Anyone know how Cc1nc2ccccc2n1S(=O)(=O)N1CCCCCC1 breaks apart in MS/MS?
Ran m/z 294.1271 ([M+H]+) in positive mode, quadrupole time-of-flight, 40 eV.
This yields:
98.0969=1000 70.0655=334 132.0682=169 162.0583=149 96.0810=147 69.0704=110 81.0701=82 133.0760=66 83.0733=59 131.0611=47 79.0544=39 82.0655=39 68.0502=22
